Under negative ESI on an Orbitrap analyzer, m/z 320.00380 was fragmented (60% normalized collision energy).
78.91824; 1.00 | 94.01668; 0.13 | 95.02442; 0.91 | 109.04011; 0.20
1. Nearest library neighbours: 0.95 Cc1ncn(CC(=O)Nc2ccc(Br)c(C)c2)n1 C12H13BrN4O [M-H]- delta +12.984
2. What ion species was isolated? [M-H]-
3. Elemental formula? C13H12BrN3O2
4. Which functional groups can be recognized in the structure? amide, methoxy, benzene ring, pyrimidine, aryl bromide
5. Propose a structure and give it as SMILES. COc1ncc(C(=O)NCc2cccc(Br)c2)cn1
6. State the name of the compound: N-[(3-BROMOPHENYL)METHYL]-2-METHOXYPYRIMIDINE-5-CARBOXAMIDE
